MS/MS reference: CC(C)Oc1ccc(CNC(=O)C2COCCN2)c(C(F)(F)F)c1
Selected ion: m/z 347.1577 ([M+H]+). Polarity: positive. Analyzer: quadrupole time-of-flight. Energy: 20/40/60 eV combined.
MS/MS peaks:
{m=86.060 i=230 "C4H8NO+", m=125.040 i=47, m=127.036 i=54 "C7H5F2+", m=175.037 i=999 "C8H6F3O+", m=217.084 i=229 "C11H12F3O+", m=347.158 i=76 "C16H22F3N2O3+"}
